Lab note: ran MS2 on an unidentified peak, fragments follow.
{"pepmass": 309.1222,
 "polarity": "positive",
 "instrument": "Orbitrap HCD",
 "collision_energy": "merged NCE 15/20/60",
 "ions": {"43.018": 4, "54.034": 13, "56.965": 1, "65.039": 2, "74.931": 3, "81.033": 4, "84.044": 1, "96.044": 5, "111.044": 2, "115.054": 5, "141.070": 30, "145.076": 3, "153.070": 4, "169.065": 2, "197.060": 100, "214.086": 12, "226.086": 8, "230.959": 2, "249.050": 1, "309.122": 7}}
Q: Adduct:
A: [M+H]+
Q: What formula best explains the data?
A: C18H16N2O3
Q: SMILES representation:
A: Cc1oncc1CNC(=O)c1ccc(Oc2ccccc2)cc1
